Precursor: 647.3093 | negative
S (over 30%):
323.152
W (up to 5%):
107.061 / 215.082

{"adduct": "[2M-H]-", "formula": "C18H20N4O2", "rdbe": "11", "groups": "amide; lactam; benzene ring; pyrazole", "smiles": "O=C(NCc1cccc(N2CCCC2=O)c1)c1cc(C2CC2)[nH]n1", "instrument": "Bruker timsTOF Pro 2", "collision_energy": "20/40/60 eV combined", "ccs": "238.2"}
